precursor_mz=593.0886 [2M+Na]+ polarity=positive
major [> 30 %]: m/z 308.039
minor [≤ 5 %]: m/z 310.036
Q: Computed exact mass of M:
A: 285.0493
Q: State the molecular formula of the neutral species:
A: C12H15NO3S2
Q: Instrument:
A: Bruker timsTOF Pro 2
Q: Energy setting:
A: 20 eV
Q: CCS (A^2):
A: 229.9
